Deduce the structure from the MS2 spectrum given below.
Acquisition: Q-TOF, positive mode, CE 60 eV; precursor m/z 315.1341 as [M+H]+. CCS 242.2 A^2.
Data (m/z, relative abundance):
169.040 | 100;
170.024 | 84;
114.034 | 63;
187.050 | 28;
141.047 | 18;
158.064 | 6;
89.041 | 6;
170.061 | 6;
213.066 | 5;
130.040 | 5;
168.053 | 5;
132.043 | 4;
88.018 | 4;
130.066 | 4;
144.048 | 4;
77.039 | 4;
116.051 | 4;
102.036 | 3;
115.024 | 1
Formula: C17H18N2O4
Rdbe: 10
Groups: benzene ring; furan; pyrimidine
Smiles: O=c1c2oc3ccccc3c2ncn1CCOCC1CCCO1
